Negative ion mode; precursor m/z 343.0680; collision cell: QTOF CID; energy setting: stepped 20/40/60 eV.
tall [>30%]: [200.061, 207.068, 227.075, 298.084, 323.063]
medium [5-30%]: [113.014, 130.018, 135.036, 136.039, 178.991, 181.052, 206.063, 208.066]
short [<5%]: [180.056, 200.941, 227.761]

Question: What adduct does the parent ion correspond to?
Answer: [M-H]-
Question: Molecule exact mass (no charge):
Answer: 344.0755
Question: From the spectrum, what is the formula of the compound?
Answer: C13H14F2N4O3S
Question: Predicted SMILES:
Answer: COC1CC(c2ncn[nH]2)N(S(=O)(=O)c2cccc(F)c2F)C1
Question: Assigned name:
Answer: 5-[(2S,4R)-1-(2,3-difluorobenzenesulfonyl)-4-methoxypyrrolidin-2-yl]-1H-1,2,4-triazole
